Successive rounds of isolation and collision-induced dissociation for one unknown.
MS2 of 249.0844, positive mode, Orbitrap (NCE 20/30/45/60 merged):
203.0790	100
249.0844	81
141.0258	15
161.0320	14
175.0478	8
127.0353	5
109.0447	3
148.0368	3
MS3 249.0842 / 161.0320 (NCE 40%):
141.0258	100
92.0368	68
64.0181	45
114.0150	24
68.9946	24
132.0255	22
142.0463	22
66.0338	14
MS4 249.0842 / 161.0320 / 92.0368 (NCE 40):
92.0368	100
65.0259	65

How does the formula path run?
C10H12F3N2O2+, minus C4H8O2 gives C6H4F3N2+, minus CF3 gives C5H4N2+
ADDUCT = [M+H]+
FORMULA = C10H11F3N2O2
SMILES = O=C(O)Cn1nc(C(F)(F)F)c2c1CCCC2
